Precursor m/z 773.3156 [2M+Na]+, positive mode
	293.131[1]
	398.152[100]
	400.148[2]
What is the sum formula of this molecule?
C19H25N3O3S
MS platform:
Bruker timsTOF Pro 2
CE:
20 eV
CCS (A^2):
264.1
